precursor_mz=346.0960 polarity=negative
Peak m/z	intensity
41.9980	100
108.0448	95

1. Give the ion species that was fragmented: [M+Cl]-
2. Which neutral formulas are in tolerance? C9H18F5N3O3 (-0.8 ppm), C17H17N3O3 (-1.3 ppm), C12H20F3N3OS (-4.2 ppm); 19 CHNOPSFCl formulas within 5 ppm
3. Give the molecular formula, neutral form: C17H17N3O3
4. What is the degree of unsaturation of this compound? 11
5. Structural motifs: amide; benzene ring; pyridine
6. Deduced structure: Cc1cc(C(=O)N2Cc3ccccc3CC2C(N)=O)cc(=O)[nH]1
7. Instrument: Orbitrap ID-X
8. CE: 60% (normalized)
